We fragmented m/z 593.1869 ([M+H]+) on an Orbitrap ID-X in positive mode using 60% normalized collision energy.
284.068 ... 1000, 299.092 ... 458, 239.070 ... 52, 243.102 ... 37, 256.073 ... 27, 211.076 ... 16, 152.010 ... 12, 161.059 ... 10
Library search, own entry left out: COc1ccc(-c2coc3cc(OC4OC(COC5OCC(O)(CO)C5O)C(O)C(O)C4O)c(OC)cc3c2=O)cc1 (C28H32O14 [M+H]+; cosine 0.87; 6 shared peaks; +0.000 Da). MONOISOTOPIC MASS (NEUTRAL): 592.1792. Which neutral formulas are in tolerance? C28H29ClF4N6S (-0.5 ppm), C28H32O14 (+0.7 ppm), C16H35F3N6O10S2 (-2.0 ppm), C27H31Cl2FN6O4 (+4.8 ppm); 408 CHNOPSFCl formulas within 5 ppm. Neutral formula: C28H32O14. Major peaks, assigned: 299.092 C17H15O5+; 284.068 C16H12O5+; 239.070 C15H11O3+. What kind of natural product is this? Shikimates and Phenylpropanoids / Isoflavonoids / Isoflavones. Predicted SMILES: OCC1(O)COC(OCC2OC(Oc3ccc4c(=O)c(-c5ccc(OC)cc5)coc4c3OC)C(O)C(O)C2O)C1O.
